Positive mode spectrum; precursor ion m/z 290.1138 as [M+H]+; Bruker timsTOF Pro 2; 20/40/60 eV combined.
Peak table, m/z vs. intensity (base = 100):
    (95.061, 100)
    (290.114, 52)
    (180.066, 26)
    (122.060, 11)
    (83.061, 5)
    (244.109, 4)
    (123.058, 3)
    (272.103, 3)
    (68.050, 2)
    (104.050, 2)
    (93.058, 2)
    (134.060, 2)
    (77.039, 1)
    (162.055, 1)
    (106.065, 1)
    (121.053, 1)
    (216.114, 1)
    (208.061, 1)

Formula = C14H15N3O4
Smiles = Cc1cnn(CC(=O)Nc2cccc(OCC(=O)O)c2)c1
